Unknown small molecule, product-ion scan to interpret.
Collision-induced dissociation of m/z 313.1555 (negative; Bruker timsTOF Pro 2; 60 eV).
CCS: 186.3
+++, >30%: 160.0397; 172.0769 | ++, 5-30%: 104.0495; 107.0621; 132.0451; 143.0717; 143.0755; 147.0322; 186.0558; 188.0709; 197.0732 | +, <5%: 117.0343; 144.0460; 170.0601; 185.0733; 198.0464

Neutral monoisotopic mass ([M-H]-): 313.1555 + 1.0073 = 314.1628 Da
Even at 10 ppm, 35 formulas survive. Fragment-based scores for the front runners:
C18H22N2O3 -0.8 ppm, 98%
C11H22N8OS -3.0 ppm, 96%
C14H18N8O +7.7 ppm, 94%
Result: C18H22N2O3 (-0.8 ppm, RDBE 9). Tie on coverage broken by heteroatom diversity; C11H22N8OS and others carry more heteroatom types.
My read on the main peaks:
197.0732 C12H9N2O-, loss of C6H12O2
186.0558 C11H8NO2-, loss of C7H13NO
185.0733 C11H9N2O-, loss of C7H12O2
117.0343 C8H5O-, loss of C10H16N2O2
107.0621 C6H7N2-, loss of C12H14O3
Pretty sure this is COC1(c2noc(-c3cc4c(cc3O)CCCC4)n2)CCCC1 - formula checks out as C18H22N2O3.
